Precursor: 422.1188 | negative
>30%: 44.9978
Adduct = [M+HCOO]-
Formula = C19H13F2N7
Class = Organoheterocyclic compounds > Quinolines and derivatives
Smiles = n1cc(-c2ccc3nnc(C(F)(F)c4ccc5ncccc5c4)n3n2)cn1C
Instrument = Orbitrap ID-X
Collision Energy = NCE 60
